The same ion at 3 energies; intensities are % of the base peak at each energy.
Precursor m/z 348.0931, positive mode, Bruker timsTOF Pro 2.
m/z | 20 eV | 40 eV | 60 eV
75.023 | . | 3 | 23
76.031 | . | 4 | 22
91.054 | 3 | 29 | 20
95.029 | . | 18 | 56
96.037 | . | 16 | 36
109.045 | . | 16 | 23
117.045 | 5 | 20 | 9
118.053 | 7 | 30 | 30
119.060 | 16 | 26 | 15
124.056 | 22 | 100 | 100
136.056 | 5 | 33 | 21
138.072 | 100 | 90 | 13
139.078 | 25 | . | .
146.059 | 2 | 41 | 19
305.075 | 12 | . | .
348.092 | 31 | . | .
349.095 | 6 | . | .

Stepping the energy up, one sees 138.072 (C8H9FN+) lose its lead to 124.056 (C7H7FN+).
{"adduct": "[M+H]+", "fragments": "138.072 C8H9FN+; 136.056 C8H7FN+; 124.056 C7H7FN+; 109.045 C7H6F+; 96.037 C6H5F+; 95.029 C6H4F+; 75.023 C6H3+", "formula": "C15H14FN5O2S", "smiles": "CCN(c1cccc(F)c1)S(=O)(=O)c1cccc(-n2cnnn2)c1"}
